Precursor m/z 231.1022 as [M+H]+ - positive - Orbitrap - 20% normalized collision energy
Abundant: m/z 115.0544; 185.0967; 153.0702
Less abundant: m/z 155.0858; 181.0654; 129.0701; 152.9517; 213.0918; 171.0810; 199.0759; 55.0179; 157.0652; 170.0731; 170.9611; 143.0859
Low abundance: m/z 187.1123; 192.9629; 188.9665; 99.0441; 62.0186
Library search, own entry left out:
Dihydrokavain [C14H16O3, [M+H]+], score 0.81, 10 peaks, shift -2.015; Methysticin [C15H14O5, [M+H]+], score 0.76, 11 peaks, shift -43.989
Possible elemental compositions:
C9H17F3OS (-1.3 ppm), C6H16ClFN4O2 (+1.5 ppm), C11H15FO4 (-2.2 ppm), C14H14O3 (+2.7 ppm); 7 CHNOPSFCl formulas within 5 ppm
From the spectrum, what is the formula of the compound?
C14H14O3
